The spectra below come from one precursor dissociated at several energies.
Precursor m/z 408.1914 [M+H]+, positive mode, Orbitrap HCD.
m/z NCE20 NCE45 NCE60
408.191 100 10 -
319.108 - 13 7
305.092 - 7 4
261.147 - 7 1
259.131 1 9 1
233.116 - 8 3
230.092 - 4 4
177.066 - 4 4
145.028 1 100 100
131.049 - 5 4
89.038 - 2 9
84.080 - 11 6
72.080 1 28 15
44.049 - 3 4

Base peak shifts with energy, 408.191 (C23H26N3O4+) first, then 145.028 (C9H5O2+) at the top of the ramp.
Empirical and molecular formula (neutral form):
C23H25N3O4
Assigned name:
methyl 3-[(1-benzofuran-2-ylcarbonyl)amino]-4-(4-ethylpiperazin-1-yl)benzoate
Compound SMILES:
CCN1CCN(c2ccc(C(=O)OC)cc2NC(=O)c2cc3ccccc3o2)CC1
